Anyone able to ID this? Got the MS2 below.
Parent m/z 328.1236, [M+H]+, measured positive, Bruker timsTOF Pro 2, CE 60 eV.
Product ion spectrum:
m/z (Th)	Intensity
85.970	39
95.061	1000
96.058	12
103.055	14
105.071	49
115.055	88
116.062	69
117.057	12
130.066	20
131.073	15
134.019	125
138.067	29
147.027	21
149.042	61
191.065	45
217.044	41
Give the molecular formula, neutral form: C16H17N5OS
Which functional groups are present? urea, benzene ring, imidazole, thiazole
Canonical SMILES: Cc1ccccc1-c1cnc(NC(=O)NCc2nccn2C)s1
